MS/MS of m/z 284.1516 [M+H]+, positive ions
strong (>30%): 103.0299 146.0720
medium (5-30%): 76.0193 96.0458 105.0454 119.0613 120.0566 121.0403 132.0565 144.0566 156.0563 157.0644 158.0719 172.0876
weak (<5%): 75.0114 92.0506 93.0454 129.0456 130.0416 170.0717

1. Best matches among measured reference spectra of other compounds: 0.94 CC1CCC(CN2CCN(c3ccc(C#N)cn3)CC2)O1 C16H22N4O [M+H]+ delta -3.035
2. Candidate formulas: C12H18FN5O2 (-0.5 ppm), C13H22N3O2P (-2.3 ppm), C15H17N5O (+3.6 ppm); 18 CHNOPSFCl formulas within 10 ppm
3. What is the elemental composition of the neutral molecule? C15H17N5O
4. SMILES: C(c1cc(C)no1)N1CCN(c2ccc(C#N)cn2)CC1
5. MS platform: Bruker timsTOF Pro 2
6. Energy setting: 60 eV
